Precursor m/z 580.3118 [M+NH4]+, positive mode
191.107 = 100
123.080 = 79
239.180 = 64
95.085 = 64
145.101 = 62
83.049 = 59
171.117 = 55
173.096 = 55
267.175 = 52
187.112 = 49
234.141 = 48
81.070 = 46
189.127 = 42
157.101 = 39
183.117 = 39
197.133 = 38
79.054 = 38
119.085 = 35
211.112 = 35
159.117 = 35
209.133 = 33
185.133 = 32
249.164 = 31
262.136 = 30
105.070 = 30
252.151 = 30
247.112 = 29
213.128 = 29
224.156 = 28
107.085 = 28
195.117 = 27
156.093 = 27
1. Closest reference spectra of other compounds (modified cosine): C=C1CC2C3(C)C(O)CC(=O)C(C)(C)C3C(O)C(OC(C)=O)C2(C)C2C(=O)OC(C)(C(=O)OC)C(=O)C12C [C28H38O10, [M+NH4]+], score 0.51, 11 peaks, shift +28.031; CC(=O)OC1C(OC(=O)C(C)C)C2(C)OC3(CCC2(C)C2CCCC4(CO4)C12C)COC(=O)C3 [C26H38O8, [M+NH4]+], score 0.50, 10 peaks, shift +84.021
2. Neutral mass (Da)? 562.2778
3. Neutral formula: C30H42O10
4. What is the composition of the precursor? C30H46NO10+
5. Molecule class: Diterpenoids
6. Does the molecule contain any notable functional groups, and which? ester; ketone
7. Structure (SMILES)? CCCC(=O)OC1C(C)CC2(OC(C)=O)C(=O)C3(C)C4CC(C)(C)C(OC(C)=O)C4C(=O)C3(C)C(OC(C)=O)C12
8. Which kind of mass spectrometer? Orbitrap ID-X
9. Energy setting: NCE 60%
